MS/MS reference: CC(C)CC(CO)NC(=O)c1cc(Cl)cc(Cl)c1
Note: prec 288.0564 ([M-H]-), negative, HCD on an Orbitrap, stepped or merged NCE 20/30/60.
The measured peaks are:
idx|m/z (Th)|RelativeIntensity|assignment
1|41.9981|39|CNO-
2|142.0870|32|C7H12NO2-
3|144.9613|17|C6H3Cl2-
4|288.0564|100|C13H16Cl2NO2-
